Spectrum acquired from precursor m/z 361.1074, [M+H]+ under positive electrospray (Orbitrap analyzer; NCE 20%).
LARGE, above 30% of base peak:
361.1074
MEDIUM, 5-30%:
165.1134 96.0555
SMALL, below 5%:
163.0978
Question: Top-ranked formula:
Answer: C15H16N6O3S
Question: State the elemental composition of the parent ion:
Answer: C15H17N6O3S+
Question: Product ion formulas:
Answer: 165.1134 C8H13N4+; 163.0978 C8H11N4+; 96.0555 C4H6N3+
Question: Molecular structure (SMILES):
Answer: O=c1[nH]c2ccc(S(=O)(=O)N3CCN(c4cccnn4)CC3)cc2[nH]1
